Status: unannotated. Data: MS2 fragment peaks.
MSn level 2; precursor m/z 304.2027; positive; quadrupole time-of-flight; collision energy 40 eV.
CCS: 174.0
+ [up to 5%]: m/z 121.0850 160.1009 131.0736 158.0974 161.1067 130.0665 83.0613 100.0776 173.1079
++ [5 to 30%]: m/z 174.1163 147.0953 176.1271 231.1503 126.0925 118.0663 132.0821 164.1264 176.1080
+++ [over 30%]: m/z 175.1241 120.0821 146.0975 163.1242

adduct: [M+H]+
formula: C17H25N3O2
smiles: CCC(=O)NCc1ccccc1N1CCN(C(=O)CC)CC1
